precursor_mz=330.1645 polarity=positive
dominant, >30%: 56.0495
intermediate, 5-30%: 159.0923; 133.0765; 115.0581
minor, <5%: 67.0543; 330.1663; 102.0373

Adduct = [M+H]+
Formula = C18H23N3OS
Fragments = 159.0923 C10H11N2+; 133.0765 C8H9N2+; 115.0581 C6H11S+; 67.0543 C5H7+; 56.0495 C3H6N+
Groups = amide, thioether, benzene ring, imidazole
Smiles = Cc1nc2ccccc2n1C1CN(C(=O)CSC2CCCC2)C1
Instrument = Orbitrap ID-X
Collision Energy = 45% (normalized)
